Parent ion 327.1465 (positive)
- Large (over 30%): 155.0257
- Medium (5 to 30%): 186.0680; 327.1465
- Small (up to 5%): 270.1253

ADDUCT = [M+H]+
CANDIDATE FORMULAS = C11H24Cl2N6O (+1.1 ppm), C16H23ClN2O3 (-1.5 ppm), C10H24ClN6O2P (+1.6 ppm); 21 CHNOPSFCl formulas within 5 ppm
FORMULA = C16H23ClN2O3
PRECURSOR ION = C16H24ClN2O3+
SMILES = COc1ccc(Cl)cc1CN(C)C(=O)NC1CCCOCC1
INSTRUMENT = Orbitrap ID-X
COLLISION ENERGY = NCE 20
